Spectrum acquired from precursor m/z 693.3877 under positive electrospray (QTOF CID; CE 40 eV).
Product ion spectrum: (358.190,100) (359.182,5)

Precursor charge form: [2M+Na]+
Which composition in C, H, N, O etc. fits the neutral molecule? C21H25N3O
